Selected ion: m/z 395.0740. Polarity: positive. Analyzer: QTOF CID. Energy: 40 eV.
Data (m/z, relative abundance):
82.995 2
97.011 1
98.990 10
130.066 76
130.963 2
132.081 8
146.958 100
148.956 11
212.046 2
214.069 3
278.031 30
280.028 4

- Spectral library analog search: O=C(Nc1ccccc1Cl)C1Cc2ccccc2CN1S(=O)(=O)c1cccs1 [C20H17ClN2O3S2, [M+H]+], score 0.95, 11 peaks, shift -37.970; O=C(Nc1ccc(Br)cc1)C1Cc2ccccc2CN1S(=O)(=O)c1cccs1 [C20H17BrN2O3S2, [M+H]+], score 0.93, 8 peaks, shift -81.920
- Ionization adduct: [M+H]+
- Empirical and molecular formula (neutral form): C17H18N2O5S2
- Assigned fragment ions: 278.031 C13H12NO2S2+; 146.958 C4H3O2S2+; 130.066 C9H8N+
- Substructure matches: ester, amide, methoxy, sulfonamide, benzene ring, thiophene
- Give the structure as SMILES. c12ccccc1CC(C(=O)NCC(=O)OC)N(S(=O)(=O)c1cccs1)C2
